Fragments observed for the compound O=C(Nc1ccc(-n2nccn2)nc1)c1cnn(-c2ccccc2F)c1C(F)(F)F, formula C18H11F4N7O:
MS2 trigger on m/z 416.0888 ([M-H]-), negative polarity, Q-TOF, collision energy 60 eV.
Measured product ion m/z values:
(209.033, 100.0%) C10H4F3N2-; (189.027, 41.6%) C10H3F2N2-; (104.995, 23.0%); (139.030, 21.8%) C9H3N2-; (110.041, 13.1%); (159.036, 8.5%) C9H4FN2-; (169.020, 6.0%) C10H2FN2-; (149.014, 3.9%)
CCS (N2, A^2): 195.4
